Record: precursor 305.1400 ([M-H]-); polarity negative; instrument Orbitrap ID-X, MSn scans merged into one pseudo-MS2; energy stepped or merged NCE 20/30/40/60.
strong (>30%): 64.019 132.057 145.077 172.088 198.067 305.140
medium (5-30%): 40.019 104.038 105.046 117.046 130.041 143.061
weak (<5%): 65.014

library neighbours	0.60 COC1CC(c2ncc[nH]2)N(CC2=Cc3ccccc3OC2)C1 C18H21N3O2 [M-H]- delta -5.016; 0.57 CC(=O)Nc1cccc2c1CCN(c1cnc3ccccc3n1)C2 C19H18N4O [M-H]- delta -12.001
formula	C18H18N4O
precursor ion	C18H17N4O-
fragments	198.067 C11H8N3O-; 172.088 C10H10N3-; 145.077 C9H9N2-; 132.057 C7H6N3-; 117.046 C7H5N2-; 105.046 C6H5N2-; 64.019 C4H2N-; 40.019 C2H2N-
rdbe	12
groups	lactam, nitrile, benzene ring, pyridine
smiles	Cc1cc(NC2CCC(=O)NC2c2ccccc2)ncc1C#N
